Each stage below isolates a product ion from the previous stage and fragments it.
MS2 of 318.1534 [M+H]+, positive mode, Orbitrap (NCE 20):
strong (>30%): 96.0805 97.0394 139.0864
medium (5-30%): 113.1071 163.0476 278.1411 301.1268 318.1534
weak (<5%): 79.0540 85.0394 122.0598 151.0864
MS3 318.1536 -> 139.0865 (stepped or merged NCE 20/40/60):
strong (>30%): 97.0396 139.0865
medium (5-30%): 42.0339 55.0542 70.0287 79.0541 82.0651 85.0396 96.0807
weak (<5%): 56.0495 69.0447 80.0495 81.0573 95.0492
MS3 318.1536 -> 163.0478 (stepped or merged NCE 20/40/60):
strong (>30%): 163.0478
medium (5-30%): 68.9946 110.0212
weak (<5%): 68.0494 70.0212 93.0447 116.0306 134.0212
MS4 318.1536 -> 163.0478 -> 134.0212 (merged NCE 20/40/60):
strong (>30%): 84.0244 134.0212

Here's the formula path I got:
C13H19F3N5O+ -(C6H8F3N3)-> C7H11N2O+
C13H19F3N5O+ -(C7H13N3O)-> C6H6F3N2+ -(CH3N)-> C5H3F3N+
1. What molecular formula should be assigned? C13H18F3N5O
2. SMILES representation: Cn1nc(C(F)(F)F)cc1CNC(=O)N1CC2CCC2(N)C1
